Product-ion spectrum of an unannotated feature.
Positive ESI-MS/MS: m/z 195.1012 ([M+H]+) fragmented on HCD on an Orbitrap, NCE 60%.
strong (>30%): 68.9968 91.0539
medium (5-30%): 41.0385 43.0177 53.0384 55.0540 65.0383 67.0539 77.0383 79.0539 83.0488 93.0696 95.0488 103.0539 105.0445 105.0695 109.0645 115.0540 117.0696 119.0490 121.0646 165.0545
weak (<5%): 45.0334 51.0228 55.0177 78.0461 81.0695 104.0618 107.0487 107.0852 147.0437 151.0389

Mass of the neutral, [M+H]+ basis: 195.1012 - 1.0073 = 194.0939 Da
Of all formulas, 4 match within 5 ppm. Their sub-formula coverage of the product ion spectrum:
C9H16F2S -0.8 ppm, 15%
C11H14O3 -1.9 ppm, 92%
C5H15N4O2P +3.4 ppm, 81%
Peak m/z 151.0389 is consistent with C8H7O3+, a subformula of C11H14O3 but not of C5H15N4O2P.
Preferred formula C11H14O3 -- -1.9 ppm, RDBE 5, strongest fragment support.
Fragment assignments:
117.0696 C9H9+, loss of C2H6O3
115.0540 C9H7+, loss of C2H8O3
105.0695 C8H9+, loss of C3H6O3
103.0539 C8H7+, loss of C3H8O3
95.0488 C6H7O+, loss of C5H8O2
91.0539 C7H7+, loss of C4H8O3
67.0539 C5H7+, loss of C6H8O3
65.0383 C5H5+, loss of C6H10O3
55.0540 C4H7+, loss of C7H8O3
Annotation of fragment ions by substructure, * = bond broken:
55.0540 *C=CCC
Identified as CCC=Cc1c(OC)cc(=O)oc1C (molecular formula C11H14O3).
Because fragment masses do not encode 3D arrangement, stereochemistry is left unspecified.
